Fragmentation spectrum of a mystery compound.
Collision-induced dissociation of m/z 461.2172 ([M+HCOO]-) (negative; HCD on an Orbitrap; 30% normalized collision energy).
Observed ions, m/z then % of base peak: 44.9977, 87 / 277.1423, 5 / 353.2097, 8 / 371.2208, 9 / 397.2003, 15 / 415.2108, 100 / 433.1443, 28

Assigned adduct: [M+HCOO]-. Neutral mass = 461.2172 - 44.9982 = 416.2190 Da.
Neutral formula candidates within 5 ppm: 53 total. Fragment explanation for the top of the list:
C19H33ClN4O4 -0.1 ppm, 89%
C18H33N4O5P +0.3 ppm, 89%
C25H33FO2S +1.1 ppm, 89%
C14H30F2N6O6 -1.2 ppm, 89%
C24H32O6 -2.1 ppm, 89%
Equal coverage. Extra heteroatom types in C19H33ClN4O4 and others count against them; C24H32O6 stands (-2.1 ppm, RDBE 9).
Observed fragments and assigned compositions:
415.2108 C24H31O6-, loss of formic acid from the adduct (CH2O2)
397.2003 C24H29O5-, loss of CH4O3
371.2208 C23H31O4-, loss of C2H2O4
353.2097 C23H29O3-, loss of C2H4O5
277.1423 C16H21O4-, loss of C9H12O4
Which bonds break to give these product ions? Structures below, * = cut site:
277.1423 *C1(C)C(=O)C(O)C2C(CCC3CC(O)CCC32C)C1(*)O
Annotated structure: Arenobufagin (C24H32O6), CC12CCC(O)CC1CCC1C2C(O)C(=O)C2(C)C(c3ccc(=O)oc3)CCC12O
Compound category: Steroid lactones
